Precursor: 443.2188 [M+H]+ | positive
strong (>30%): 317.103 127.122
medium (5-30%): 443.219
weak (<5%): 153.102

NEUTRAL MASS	442.2117
CANDIDATE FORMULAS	C25H26N6O2 (-0.5 ppm), C19H37Cl2FN4S (+3.4 ppm), C14H28F2N8O6 (+3.5 ppm); 73 CHNOPSFCl formulas within 5 ppm
FORMULA	C25H26N6O2
PRECURSOR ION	C25H27N6O2+
SMILES	c1c(NC(=O)N2CC3CCN(C)C3C2)c(OC)cc2ncnc(Nc3cccc(C#C)c3)c12
NAME	Theliatinib
INSTRUMENT	Orbitrap ID-X
COLLISION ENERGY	20% (normalized)
